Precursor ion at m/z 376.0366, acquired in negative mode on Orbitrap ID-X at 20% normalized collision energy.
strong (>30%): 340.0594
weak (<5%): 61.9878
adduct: [M+Cl]-
neutral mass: 341.0668
formula: C14H16FN3O2S2
fragments: 340.0594 C14H15FN3O2S2-
groups: sulfonamide; benzene ring; pyrrolidine; thiazole; aryl fluoride
smiles: Cc1cc(S(=O)(=O)NC2CCN(c3nccs3)C2)ccc1F
